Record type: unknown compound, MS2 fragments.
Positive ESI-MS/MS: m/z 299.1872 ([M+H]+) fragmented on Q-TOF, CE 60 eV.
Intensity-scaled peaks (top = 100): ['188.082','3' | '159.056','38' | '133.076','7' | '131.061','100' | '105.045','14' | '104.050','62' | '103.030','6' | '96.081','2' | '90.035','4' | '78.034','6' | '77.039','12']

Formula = C17H22N4O
Groups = amide, tertiary amine, pyridine, pyrrolidine, imidazole
Smiles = Cc1cnc2cc(C(=O)NCC3CCN(C4CC4)C3)ccn12
